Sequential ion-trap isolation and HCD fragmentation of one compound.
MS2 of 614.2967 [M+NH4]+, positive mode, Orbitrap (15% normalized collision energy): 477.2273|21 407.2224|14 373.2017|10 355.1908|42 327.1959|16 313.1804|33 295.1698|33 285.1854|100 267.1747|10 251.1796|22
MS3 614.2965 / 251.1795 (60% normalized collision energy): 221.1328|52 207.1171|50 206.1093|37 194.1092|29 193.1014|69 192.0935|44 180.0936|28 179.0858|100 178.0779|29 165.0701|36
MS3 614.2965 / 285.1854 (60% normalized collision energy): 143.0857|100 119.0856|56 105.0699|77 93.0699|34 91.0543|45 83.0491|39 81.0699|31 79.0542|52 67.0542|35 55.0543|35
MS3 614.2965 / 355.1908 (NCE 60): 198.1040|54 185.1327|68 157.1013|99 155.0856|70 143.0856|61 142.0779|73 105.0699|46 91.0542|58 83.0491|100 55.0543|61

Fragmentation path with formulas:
C33H44NO10+, minus C11H17NO6 gives C22H27O4+
{"formula": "C33H40O10", "class": "Lipids and lipid-like molecules > Prenol lipids > Diterpenoids", "smiles": "CC(=O)OC1C(C)=CC(=O)C(OC(C)=O)C(C)(C)C=CC(C)C(=O)C2(OC(C)=O)CC(C)C(OC(=O)c3ccccc3)C12"}
